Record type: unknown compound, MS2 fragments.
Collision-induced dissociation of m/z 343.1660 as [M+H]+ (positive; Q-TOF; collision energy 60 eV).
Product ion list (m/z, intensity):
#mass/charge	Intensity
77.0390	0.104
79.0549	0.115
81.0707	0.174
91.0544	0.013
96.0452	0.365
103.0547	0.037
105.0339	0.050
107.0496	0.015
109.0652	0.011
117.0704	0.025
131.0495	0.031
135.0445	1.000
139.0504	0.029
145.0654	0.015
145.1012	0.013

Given [M+H]+, one obtains M = 343.1660 - 1.0073 = 342.1587 Da.
We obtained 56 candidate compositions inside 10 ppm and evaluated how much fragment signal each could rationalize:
C12H22N8O2S +0.2 ppm, 100%
C16H23FN2O5 -1.1 ppm, 100%
C19H22N2O4 +2.2 ppm, 100%
C14H23ClN6O2 +4.7 ppm, 100%
C13H23N6O3P +5.3 ppm, 100%
Parsimony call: C19H22N2O4 (+2.2 ppm, RDBE 10) beats C12H22N8O2S, which covers the fragments equally but needs more heteroatom kinds.
Observed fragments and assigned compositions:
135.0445 C8H7O2+, loss of C11H16N2O2
96.0452 C5H6NO+, loss of C14H17NO3
81.0707 C6H9+, loss of C13H14N2O4
79.0549 C6H7+, loss of C13H16N2O4
77.0390 C6H5+, loss of C13H18N2O4; phenyl
Pieces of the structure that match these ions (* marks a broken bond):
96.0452 *Cc1cc(C)no1
81.0707 *C1(*)CCCCC1
79.0549 *C1(*)CCCCC1
Top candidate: 1-(1,3-dioxaindan-5-yl)-N-[(3-methyl-1,2-oxazol-5-yl)methyl]cyclohexane-1-carboxamide, C19H22N2O4, SMILES Cc1cc(CNC(=O)C2(c3ccc4c(c3)OCO4)CCCCC2)on1
